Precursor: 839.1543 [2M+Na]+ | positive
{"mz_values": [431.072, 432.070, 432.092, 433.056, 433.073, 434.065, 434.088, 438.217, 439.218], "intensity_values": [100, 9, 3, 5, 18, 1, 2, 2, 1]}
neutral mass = 408.0814
formula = C18H20N2O5S2
instrument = Bruker timsTOF Pro 2
collision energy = 60 eV
ccs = 282.2
